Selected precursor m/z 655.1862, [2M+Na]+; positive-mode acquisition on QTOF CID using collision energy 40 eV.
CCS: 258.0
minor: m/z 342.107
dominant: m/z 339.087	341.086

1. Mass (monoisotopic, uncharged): 316.0990
2. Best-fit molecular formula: C14H18ClFN2O3
